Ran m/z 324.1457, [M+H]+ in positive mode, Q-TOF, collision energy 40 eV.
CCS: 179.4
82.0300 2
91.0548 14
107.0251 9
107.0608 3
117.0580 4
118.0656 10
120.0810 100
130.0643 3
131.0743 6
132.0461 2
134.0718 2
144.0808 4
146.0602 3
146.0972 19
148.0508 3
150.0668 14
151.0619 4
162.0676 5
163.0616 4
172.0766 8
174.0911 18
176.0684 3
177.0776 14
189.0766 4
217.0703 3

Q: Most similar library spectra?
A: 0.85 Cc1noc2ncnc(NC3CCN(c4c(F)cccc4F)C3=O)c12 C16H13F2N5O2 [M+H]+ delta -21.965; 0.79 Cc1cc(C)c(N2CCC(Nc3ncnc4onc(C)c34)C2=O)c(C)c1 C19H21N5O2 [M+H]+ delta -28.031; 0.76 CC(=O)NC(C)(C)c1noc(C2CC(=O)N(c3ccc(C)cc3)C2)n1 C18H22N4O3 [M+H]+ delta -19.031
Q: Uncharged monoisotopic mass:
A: 323.1382
Q: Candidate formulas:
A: C17H17N5O2 (+0.6 ppm), C12H18ClN9 (+3.3 ppm), C11H19F2N5O4 (-6.5 ppm); 34 CHNOPSFCl formulas within 10 ppm
Q: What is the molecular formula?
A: C17H17N5O2
Q: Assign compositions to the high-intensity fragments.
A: 177.0776 C8H9N4O+, 174.0911 C11H12NO+, 172.0766 C11H10NO+, 146.0972 C10H12N+, 131.0743 C9H9N+, 120.0810 C8H10N+, 118.0656 C8H8N+, 91.0548 C7H7+
Q: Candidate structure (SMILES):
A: Cc1ccc(N2CCC(Nc3ncnc4onc(C)c34)C2=O)cc1
